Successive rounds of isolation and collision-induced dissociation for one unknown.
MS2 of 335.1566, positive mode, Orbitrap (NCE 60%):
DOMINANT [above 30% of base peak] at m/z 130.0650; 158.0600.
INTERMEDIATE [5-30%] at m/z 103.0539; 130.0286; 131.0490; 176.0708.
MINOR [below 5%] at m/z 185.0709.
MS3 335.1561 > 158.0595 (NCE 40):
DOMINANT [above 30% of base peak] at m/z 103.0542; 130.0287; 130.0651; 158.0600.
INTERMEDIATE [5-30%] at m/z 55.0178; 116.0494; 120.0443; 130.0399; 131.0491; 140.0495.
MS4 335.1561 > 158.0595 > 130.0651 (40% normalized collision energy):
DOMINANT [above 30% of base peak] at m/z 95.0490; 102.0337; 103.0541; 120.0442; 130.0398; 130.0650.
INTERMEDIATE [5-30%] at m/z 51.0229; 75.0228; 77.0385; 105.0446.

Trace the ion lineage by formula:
C18H21F2N2O2+ -(C8H13F2NO)-> C10H8NO+ -(CO)-> C9H8N+
Question: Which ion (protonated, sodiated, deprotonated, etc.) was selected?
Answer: [M+H]+
Question: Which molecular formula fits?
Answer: C18H20F2N2O2
Question: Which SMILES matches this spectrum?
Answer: Cc1c(C(=O)NC2CCC(C(F)F)CC2)[nH]c(=O)c2ccccc12
